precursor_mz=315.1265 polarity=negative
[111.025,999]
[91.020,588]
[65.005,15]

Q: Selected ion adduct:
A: [M-H]-
Q: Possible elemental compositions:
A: C8H19ClF2N8O (-0.2 ppm), C16H17FN4O2 (+0.7 ppm), C18H20O5 (+8.5 ppm); 46 CHNOPSFCl formulas within 10 ppm
Q: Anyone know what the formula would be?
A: C16H17FN4O2
Q: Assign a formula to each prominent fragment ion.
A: 111.025 C6H4FO-
Q: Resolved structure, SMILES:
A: O=C(NC1CCN(c2cccnn2)CC1)c1c(O)cccc1F
Q: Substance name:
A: 2-fluoro-6-hydroxy-N-[1-(pyridazin-3-yl)piperidin-4-yl]benzamide
Q: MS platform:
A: Bruker timsTOF Pro 2
Q: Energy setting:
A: 60 eV
Q: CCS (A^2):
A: 176.9
